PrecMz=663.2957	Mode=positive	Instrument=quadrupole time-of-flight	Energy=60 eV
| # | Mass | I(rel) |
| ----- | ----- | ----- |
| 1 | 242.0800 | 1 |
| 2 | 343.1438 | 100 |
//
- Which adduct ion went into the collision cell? [2M+Na]+
- Neutral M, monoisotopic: 320.1536
- Elemental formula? C17H21FN2O3
- What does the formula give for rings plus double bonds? 8
